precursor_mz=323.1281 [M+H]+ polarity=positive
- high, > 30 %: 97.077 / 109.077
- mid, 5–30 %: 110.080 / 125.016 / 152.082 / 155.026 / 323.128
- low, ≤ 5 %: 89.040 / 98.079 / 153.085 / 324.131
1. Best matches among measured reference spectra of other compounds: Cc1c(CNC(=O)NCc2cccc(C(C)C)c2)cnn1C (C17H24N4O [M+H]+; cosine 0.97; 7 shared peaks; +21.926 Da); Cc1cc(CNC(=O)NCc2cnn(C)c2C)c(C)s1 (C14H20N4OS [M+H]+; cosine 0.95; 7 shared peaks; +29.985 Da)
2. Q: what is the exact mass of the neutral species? 322.1197
3. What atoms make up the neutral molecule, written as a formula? C15H19ClN4O2
4. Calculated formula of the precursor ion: C15H20ClN4O2+
5. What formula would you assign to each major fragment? 155.026 C8H8ClO+, 152.082 C7H10N3O+, 125.016 C7H6Cl+, 109.077 C6H9N2+, 97.077 C5H9N2+
6. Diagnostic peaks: 125.016 = chlorobenzyl
7. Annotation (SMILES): COc1cc(Cl)ccc1CNC(=O)NCc1cnn(C)c1C
8. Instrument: Bruker timsTOF Pro 2
9. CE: stepped 20/40/60 eV
